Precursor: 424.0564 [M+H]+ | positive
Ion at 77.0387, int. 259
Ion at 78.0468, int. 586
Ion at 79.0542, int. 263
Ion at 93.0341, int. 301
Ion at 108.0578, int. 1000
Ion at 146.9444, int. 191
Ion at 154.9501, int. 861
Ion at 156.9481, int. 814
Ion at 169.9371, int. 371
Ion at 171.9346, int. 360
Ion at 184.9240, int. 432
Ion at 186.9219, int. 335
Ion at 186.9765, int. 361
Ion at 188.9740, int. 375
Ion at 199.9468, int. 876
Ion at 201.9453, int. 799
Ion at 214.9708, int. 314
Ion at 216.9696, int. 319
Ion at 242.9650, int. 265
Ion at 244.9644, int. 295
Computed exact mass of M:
423.0481
Suggest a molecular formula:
C19H19BrFNO4
Elemental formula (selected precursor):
C19H20BrFNO4+
Interpreted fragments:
242.9650 C9H8BrO3+, 214.9708 C8H8BrO2+, 199.9468 C7H5BrO2+, 79.0542 C6H7+, 78.0468 C6H6+, 77.0387 C6H5+
Translate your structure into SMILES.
COc1cc(C(=O)N2CCOC(c3ccc(F)cc3)C2)cc(OC)c1Br
MS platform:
Bruker timsTOF Pro 2
Which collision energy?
60 eV
CCS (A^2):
192.5
